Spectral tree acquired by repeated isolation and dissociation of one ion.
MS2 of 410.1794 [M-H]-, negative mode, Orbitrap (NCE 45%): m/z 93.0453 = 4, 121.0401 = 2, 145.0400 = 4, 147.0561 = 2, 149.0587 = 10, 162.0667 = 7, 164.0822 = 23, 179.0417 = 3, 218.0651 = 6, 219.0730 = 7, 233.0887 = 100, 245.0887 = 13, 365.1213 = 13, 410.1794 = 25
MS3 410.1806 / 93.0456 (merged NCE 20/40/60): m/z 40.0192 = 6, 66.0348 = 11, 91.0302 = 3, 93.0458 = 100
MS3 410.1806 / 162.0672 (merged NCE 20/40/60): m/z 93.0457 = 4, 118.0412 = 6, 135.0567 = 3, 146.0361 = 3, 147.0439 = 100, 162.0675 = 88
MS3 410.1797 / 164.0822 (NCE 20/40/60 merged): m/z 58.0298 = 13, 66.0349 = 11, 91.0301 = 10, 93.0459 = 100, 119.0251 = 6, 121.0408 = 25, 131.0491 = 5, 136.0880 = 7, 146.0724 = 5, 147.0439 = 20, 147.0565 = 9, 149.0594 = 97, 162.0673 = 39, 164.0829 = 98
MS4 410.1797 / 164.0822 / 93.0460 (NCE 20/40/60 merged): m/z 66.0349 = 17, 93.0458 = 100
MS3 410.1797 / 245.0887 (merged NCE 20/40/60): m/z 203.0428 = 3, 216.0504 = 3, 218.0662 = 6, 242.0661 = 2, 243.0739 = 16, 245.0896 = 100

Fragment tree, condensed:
C22H22F2N5O-, minus C17H17F2N3O gives C5H5N2-
C22H22F2N5O-, minus C14H14F2N2 gives C8H8N3O-
C22H22F2N5O-, minus C14H12F2N2 gives C8H10N3O-, minus C3H5NO gives C5H5N2-
C22H22F2N5O-, minus C8H11N3O gives C14H11F2N2-
What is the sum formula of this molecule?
C22H23F2N5O
Connectivity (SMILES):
CN(C)C(=O)c1cccnc1N1CCC(c2ncc(-c3ccc(F)c(F)c3)[nH]2)CC1
